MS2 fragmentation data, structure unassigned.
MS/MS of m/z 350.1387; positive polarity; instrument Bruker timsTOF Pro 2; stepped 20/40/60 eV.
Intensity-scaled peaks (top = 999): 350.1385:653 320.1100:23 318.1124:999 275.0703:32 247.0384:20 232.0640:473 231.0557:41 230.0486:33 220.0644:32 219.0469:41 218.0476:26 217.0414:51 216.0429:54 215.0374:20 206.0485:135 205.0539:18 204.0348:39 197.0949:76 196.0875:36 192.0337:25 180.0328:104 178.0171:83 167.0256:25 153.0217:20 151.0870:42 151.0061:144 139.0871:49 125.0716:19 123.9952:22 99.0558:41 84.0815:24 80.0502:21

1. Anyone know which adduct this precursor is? [M+H]+
2. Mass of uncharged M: 349.1306
3. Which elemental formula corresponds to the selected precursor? C16H21ClN5O2+
4. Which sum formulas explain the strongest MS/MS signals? 318.1124 C15H17ClN5O+; 232.0640 C12H11ClN3+; 151.0061 C7H4ClN2+
5. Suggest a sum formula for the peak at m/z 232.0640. C12H11ClN3+
6. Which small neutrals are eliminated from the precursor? CH4O (methanol) to 318.1124
7. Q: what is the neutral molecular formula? C16H20ClN5O2
8. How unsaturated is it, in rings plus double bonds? 9
9. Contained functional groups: methoxy; aniline nitrogen; nitrile; urea; pyridine; piperidine; aryl chloride
10. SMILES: COCCN1C(=O)NC2CN(c3ncc(Cl)c(C)c3C#N)CCC21
